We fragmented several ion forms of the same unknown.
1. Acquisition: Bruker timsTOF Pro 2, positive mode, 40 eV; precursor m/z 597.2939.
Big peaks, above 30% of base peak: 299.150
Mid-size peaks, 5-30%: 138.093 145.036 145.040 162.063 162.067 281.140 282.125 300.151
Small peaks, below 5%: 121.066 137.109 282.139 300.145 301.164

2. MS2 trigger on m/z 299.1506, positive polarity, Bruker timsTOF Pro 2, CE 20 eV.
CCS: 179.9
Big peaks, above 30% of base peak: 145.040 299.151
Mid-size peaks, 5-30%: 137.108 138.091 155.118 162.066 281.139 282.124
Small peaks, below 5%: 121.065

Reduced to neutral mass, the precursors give 298.1433 from 597.2939 as [2M+H]+, 298.1433 from 299.1506 as [M+H]+.
{"formula": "C16H18N4O2", "fragments": "from the [2M+H]+ precursor, 299.150 C16H19N4O2+, 282.125 C16H16N3O2+, 162.067 C8H8N3O+, 145.040 C8H5N2O+, 138.093 C8H12NO+", "smiles": "O=C1CCC(NC(=O)c2cc3cccnc3[nH]2)C(C2CC2)N1"}
